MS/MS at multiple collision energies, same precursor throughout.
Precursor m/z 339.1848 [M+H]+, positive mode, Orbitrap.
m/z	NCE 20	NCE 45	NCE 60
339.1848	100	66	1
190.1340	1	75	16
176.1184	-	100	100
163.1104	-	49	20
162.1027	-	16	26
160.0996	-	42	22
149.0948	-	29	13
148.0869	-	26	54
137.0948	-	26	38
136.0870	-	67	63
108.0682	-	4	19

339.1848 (C16H27N4O2S+) is most intense at low collision energy but is overtaken by 176.1184 (C10H14N3+) at high collision energy.
1. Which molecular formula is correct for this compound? C16H26N4O2S
2. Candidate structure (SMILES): Cc1ncnc(N2CCC(S(=O)(=O)N3CCCCC3)CC2)c1C
